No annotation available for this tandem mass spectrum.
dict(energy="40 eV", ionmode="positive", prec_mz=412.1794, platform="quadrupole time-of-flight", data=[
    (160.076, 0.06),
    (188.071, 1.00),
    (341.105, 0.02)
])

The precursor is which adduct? [M+H]+
Exact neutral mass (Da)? 411.1714
What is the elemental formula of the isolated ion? C23H27ClN3O2+
Fragment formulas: 188.071 C11H10NO2+; 160.076 C10H10NO+
Formula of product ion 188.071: C11H10NO2+
Neutral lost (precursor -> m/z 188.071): C12H17ClN2
Candidate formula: C23H26ClN3O2
Rings/DBs: 12
Structural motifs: amide, lactam, tertiary amine, benzene ring, pyrrolidine, aryl chloride
Annotated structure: CC1(C)C(=O)Nc2cc(C(=O)NCC(c3ccccc3Cl)N3CCCC3)ccc21
